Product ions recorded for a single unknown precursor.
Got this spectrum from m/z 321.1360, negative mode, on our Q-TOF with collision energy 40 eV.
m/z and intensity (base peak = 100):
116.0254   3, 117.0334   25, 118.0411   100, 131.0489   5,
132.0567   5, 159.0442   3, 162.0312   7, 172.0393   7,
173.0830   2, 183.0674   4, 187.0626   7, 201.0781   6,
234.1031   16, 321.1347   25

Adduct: [M-H]-
Neutral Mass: 322.1430
Fragments: 201.0781 C10H9N4O-, 187.0626 C9H7N4O-, 183.0674 C10H7N4-, 131.0489 C9H7O-, 118.0411 C6H4N3-, 117.0334 C8H5O-
Formula: C18H18N4O2
Groups: amide, benzene ring, pyridine, morpholine, imidazole
Smiles: CC1(c2ccccc2)CN(C(=O)c2ccc3nc[nH]c3n2)CCO1
